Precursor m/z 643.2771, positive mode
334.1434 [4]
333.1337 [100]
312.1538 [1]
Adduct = [2M+Na]+
Formula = C17H18N4O2
Instrument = Bruker timsTOF Pro 2
Collision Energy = 40 eV
Ccs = 260.1
